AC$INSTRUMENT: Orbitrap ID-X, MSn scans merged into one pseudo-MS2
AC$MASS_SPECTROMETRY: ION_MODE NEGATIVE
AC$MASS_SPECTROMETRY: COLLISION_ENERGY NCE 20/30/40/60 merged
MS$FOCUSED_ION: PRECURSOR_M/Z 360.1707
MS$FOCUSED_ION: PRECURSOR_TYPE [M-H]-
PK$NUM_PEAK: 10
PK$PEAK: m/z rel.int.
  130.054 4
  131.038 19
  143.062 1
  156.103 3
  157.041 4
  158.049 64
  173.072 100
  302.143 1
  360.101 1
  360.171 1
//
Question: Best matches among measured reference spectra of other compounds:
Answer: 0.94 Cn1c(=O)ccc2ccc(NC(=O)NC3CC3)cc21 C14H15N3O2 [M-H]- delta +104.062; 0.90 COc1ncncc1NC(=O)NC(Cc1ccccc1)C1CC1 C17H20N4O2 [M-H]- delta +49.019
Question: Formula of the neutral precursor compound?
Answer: C22H23N3O2
Question: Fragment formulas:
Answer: 173.072 C10H9N2O-, 158.049 C9H6N2O-, 157.041 C9H5N2O-, 130.054 C8H6N2-
Question: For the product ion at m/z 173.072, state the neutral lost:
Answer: C12H13NO
Question: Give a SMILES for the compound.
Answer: Cn1c(=O)ccc2ccc(NC(=O)NC3(C)CCCc4ccccc43)cc21
